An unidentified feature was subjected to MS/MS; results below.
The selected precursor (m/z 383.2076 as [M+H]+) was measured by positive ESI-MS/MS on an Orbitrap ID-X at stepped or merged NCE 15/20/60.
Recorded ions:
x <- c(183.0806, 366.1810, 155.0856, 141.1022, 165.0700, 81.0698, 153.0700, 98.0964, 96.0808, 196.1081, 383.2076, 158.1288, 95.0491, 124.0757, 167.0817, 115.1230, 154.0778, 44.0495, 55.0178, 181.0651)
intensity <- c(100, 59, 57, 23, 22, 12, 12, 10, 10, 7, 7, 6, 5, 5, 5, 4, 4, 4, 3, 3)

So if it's [M+H]+, the molecule itself is 383.2076 - 1.0073 = 382.2003 Da.
5 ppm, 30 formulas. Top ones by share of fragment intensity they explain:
C21H26N4O3 -0.4 ppm, 100%
C11H24F2N10O3 +0.6 ppm, 93%
C12H28FN8O3P -0.7 ppm, 81%
C15H27N8O2P +2.3 ppm, 93%
C14H23FN10O2 +3.6 ppm, 76%
Fragment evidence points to C21H26N4O3; deviation -0.4 ppm, 11 rings plus double bonds.
Working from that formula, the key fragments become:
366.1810 C21H24N3O3+, loss of ammonia (H3N)
183.0806 C13H11O+, loss of C8H16N4O2
165.0700 C13H9+, loss of C8H18N4O3
155.0856 C12H11+, loss of C9H16N4O3
153.0700 C12H9+, loss of C9H18N4O3
141.1022 C7H13N2O+, loss of C14H14N2O2
81.0698 C6H9+, loss of C15H18N4O3
The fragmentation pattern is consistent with C1CC(CNC(N)=O)CN(C(=O)NCc2ccccc2Oc2ccccc2)C1, formula C21H26N4O3.
